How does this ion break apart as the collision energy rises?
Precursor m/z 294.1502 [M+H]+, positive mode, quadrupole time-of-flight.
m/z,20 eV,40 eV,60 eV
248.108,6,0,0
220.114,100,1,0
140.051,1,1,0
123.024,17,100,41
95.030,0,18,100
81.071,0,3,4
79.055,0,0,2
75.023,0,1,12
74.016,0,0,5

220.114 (C13H15FNO+) rules the low-energy spectrum, and 95.030 (C6H4F+) rules the high-energy one.
Fragments	220.114 C13H15FNO+, 123.024 C7H4FO+, 95.030 C6H4F+, 75.023 C6H3+
Formula	C16H20FNO3
Smiles	CCOC(=O)C1(NC(=O)c2cccc(F)c2)CCCCC1
Name	ethyl 1-(3-fluorobenzamido)cyclohexane-1-carboxylate
